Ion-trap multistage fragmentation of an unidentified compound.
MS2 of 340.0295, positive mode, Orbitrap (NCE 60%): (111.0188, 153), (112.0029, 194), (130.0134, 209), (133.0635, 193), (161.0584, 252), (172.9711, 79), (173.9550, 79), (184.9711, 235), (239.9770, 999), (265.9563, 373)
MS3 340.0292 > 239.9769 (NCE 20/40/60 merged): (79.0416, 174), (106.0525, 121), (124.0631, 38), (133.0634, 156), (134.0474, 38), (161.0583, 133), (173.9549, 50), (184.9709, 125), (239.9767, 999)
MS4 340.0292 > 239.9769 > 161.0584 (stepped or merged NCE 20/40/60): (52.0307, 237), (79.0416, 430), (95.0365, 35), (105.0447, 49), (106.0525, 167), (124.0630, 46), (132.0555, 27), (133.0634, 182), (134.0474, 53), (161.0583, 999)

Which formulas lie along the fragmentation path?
C13H15BrN3O3+ -(C5H8O2)-> C8H7BrN3O+
Identify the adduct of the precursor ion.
[M+H]+
Write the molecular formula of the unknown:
C13H14BrN3O3
Any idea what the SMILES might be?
CCOc1nc(C(=O)N(CC)c2ccc(Br)cn2)co1
